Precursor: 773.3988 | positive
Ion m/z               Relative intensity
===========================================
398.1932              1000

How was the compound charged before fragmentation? [2M+Na]+
What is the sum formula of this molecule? C21H29NO5
Peak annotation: 398.1932 C21H29NNaO5+
Instrument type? Bruker timsTOF Pro 2
CE: 20 eV
Collision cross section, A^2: 270.0
